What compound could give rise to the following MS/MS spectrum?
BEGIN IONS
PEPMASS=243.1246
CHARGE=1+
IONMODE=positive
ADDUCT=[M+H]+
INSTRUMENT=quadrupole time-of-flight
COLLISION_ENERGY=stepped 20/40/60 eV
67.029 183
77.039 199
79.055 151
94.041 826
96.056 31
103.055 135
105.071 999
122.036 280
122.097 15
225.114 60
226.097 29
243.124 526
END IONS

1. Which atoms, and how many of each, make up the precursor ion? C13H15N4O+
2. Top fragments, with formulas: 122.036 C5H4N3O+, 105.071 C8H9+, 94.041 C4H4N3+
3. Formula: C13H14N4O
4. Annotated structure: Nc1nccnc1C(=O)NCCc1ccccc1
